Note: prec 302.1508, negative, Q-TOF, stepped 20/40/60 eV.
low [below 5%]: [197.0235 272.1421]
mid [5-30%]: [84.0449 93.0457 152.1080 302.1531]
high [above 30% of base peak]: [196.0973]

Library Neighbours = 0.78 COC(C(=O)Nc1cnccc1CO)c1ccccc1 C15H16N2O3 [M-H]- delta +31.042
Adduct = [M-H]-
Neutral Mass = 303.1583
Candidate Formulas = C16H21N3O3 (-0.7 ppm), C11H21F4N3O2 (+3.6 ppm), C11H24F3N3OS (-3.8 ppm); 22 CHNOPSFCl formulas within 10 ppm
Formula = C16H21N3O3
Fragments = 152.1080 C9H14NO-, 93.0457 C5H5N2-, 84.0449 C4H6NO-
Smiles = O=C(Nc1cnccc1CO)C1CCCN(C(=O)C2CC2)C1
